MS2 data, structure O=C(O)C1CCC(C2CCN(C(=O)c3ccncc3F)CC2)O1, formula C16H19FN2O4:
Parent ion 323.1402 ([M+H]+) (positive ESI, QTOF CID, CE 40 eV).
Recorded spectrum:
98.041 | 999; 198.114 | 299; 323.141 | 261; 124.021 | 164; 152.108 | 139; 295.146 | 130; 275.140 | 104; 257.129 | 80
303.135 | 79; 108.082 | 76; 277.136 | 43; 126.036 | 38
